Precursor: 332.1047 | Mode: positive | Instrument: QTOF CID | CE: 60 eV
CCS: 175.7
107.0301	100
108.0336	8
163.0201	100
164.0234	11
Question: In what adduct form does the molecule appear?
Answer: [M+H]+
Question: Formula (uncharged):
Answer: C16H14FN3O4
Question: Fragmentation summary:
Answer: 163.0201 C9H4FO2+; 107.0301 C7H4F+
Question: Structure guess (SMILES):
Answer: Cc1nnc(C2COCCN2C(=O)c2cc3cc(F)ccc3o2)o1
